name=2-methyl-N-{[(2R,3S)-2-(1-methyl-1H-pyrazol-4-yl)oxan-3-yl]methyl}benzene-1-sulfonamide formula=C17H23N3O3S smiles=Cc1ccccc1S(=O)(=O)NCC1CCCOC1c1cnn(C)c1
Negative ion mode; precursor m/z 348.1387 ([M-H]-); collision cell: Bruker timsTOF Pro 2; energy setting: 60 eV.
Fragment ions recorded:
tall (30-100%): 170.028	78.973	106.066
medium (5-30%): 155.015	91.055	155.019	107.049
short (0-5%): 77.964	107.052
CCS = 199.5
